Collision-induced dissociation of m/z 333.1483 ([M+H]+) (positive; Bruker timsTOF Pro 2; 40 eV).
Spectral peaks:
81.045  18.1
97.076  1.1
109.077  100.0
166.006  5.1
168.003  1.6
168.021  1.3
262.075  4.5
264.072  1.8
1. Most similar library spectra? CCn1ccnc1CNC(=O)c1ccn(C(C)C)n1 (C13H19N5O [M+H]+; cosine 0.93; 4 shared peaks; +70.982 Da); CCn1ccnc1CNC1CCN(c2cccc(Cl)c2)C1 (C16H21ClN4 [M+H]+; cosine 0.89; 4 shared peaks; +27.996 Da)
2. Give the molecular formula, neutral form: C17H21ClN4O
3. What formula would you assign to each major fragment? 166.006 C8H5ClNO+; 109.077 C6H9N2+; 81.045 C4H5N2+
4. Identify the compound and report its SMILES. Clc1ccc(NCc2nccn2CC)c(C(=O)N2CCCC2)c1
